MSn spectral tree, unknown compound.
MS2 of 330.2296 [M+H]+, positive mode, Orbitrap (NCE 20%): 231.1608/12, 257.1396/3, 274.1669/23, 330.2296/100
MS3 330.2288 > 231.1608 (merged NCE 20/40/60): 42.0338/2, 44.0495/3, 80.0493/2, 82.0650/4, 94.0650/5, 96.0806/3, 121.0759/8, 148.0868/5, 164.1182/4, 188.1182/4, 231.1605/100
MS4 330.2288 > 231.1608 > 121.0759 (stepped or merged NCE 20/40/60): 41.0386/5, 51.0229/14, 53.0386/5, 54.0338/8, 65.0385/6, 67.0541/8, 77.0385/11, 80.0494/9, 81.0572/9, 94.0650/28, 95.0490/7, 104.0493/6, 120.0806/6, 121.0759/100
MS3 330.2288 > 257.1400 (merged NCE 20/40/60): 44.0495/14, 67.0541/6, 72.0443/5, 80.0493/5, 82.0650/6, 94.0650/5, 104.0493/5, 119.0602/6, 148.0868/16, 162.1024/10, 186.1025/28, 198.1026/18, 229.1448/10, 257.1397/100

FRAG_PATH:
C18H28N5O+ -(C5H9NO)-> C13H19N4+ -(C6H10N2)-> C7H9N2+
C18H28N5O+ -(C4H11N)-> C14H17N4O+
Neutral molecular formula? C18H27N5O. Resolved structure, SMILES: c1(C2CC2)ccc(N2CC3CN(C(=O)NC(C)(C)C)CC3C2)nn1.
